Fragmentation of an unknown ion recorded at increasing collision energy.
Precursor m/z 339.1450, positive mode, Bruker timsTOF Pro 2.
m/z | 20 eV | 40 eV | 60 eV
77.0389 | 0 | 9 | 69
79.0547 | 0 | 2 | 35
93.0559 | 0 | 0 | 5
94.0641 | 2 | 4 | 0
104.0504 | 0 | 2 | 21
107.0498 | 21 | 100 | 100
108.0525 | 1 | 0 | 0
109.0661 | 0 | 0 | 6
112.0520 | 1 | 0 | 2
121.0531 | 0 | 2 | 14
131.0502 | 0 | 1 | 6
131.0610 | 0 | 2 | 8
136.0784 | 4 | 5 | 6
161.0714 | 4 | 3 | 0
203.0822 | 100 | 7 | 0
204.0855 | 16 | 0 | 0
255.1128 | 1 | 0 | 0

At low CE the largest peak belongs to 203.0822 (C11H11N2O2+); by high CE, 107.0498 (C7H7O+) is largest.
Question: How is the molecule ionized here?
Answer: [M+H]+
Question: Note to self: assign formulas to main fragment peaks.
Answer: 203.0822 C11H11N2O2+; 107.0498 C7H7O+; 104.0504 C7H6N+; 79.0547 C6H7+; 77.0389 C6H5+
Question: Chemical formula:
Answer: C18H18N4O3
Question: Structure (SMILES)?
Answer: COc1ccccc1C(NC(=O)Nc1ccccc1)c1noc(C)n1
